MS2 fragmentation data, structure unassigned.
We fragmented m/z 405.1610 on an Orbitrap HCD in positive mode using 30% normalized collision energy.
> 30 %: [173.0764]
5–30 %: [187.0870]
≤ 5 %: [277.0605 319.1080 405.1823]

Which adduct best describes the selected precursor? [M+H]+. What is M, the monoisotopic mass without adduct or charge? 404.1536. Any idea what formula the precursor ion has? C24H22FN2O3+. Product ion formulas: 187.0870 C11H11N2O+; 173.0764 C12H10F+. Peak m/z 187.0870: C11H11N2O+. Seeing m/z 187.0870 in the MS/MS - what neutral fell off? C13H11FO2. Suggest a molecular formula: C24H21FN2O3. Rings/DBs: 15. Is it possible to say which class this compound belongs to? Benzenoids / Naphthalenes. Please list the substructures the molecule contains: carboxylic acid, amide, nitrile, benzene ring, aryl fluoride. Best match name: ONO-AE3-208. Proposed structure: CC(C(=O)Nc1cc(C#N)ccc1CCCC(=O)O)c1ccc(F)c2ccccc12.
